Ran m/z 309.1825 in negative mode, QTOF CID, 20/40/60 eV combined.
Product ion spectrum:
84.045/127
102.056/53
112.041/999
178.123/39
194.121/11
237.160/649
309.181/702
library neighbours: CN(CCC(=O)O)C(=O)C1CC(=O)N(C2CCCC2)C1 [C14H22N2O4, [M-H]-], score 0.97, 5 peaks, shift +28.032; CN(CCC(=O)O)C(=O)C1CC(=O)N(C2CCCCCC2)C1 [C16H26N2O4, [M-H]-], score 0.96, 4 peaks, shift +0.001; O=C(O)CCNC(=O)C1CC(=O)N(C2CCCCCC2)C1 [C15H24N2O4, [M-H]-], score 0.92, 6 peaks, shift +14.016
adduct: [M-H]-
candidate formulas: C9H26N8O2S (-0.5 ppm), C16H26N2O4 (+1.7 ppm), C14H31FN2S2 (-4.8 ppm), C13H30N2O4S (-9.2 ppm), C14H25F3N2O2 (+9.6 ppm); 21 CHNOPSFCl formulas within 10 ppm
formula: C16H26N2O4
smiles: CC1CCC(N2CC(C(=O)N(C)CCC(=O)O)CC2=O)CC1
